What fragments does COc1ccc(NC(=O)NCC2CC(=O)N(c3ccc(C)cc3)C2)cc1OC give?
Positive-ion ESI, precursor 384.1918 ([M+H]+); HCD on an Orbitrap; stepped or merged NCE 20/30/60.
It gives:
m/z	height	Ion
55.054	7	C4H7+
81.033	9	C5H5O+
98.060	22	C5H8NO+
120.080	10	C8H10N+
122.060	7	C7H8NO+
123.067	20	C7H9NO+
139.062	6	C7H9NO2+
154.086	40	C8H12NO2+
188.107	14	C12H14NO+
205.133	100	C12H17N2O+
231.113	42	C13H15N2O2+
384.192	11	C21H26N3O4+
